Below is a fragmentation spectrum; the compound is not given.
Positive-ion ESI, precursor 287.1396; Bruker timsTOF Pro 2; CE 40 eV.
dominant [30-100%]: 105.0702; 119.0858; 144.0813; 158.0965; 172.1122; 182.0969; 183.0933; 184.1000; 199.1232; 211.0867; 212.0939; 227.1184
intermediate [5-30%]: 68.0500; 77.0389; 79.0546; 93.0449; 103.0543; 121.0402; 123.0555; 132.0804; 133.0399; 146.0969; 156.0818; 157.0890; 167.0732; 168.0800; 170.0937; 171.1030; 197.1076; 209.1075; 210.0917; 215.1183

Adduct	[M+H]+
Neutral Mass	286.1317
Precursor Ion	C16H19N2O3+
Formula	C16H18N2O3
Rdbe	9
Groups	amide; methoxy; benzene ring; pyridine
Name	N-[2-(2,3-dimethylphenoxy)pyridin-3-yl]-2-methoxyacetamide
Smiles	COCC(=O)Nc1cccnc1Oc1cccc(C)c1C
